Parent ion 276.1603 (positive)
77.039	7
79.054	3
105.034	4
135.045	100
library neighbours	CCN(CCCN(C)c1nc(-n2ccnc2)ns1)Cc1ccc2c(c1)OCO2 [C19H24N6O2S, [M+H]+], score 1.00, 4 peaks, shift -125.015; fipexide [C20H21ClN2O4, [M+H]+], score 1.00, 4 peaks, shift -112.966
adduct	[M+H]+
formula	C16H21NO3
fragments	135.045 C8H7O2+, 105.034 C7H5O+, 77.039 C6H5+
diagnostic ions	135.045 = methylenedioxybenzyl or methoxybenzoyl; 77.039 = phenyl
rdbe	7
smiles	CC1(C)C(NCc2ccc3c(c2)OCO3)C2CCOC21
instrument	Bruker timsTOF Pro 2
collision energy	40 eV
ccs	166.1
